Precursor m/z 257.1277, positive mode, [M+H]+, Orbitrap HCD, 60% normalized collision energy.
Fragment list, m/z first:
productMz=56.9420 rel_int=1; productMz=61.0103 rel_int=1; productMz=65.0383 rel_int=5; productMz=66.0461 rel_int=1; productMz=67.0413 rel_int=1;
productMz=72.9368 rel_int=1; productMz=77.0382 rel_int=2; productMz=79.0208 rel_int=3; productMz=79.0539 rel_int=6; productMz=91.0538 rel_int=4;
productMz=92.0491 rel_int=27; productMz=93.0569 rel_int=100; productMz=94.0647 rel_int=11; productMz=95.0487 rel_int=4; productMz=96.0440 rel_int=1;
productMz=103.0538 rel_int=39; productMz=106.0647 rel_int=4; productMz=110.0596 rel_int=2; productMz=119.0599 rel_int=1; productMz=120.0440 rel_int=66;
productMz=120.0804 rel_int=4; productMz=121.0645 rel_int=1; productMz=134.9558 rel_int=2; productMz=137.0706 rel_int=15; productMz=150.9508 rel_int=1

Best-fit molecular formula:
C15H16N2O2
What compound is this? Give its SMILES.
O=C(Cc1cccnc1)NC(CO)c1ccccc1
